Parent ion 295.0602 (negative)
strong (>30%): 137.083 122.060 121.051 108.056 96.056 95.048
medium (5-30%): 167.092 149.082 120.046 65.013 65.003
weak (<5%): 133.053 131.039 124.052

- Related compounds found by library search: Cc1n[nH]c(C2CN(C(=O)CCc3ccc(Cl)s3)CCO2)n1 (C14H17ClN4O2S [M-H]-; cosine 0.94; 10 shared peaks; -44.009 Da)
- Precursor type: [M-H]-
- Exact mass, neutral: 296.0676
- Formulas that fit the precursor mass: C12H13ClN4O3 (-0.5 ppm), C11H17ClO7 (+4.0 ppm), C9H14ClFN4O4 (-4.3 ppm); 57 CHNOPSFCl formulas within 10 ppm
- Empirical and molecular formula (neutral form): C12H13ClN4O3
- Give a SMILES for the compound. O1CCN(C(=O)c2ccc(Cl)o2)CC1c1nc(C)n[nH]1
- Which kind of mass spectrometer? Bruker timsTOF Pro 2
- Energy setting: 60 eV
- Collision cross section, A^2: 166.6
